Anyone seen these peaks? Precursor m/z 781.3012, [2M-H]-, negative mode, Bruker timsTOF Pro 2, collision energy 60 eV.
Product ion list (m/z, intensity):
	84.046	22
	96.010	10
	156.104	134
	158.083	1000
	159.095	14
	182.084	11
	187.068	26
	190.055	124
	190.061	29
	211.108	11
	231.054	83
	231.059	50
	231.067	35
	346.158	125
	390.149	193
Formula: C19H22FN3O5
Precursor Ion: C38H43F2N6O10-
Groups: carboxylic acid, amide, benzene ring, aryl fluoride
Smiles: C1CC(N(CC(=O)O)C(=O)CCc2nc(-c3ccc(C)c(F)c3)no2)CCO1
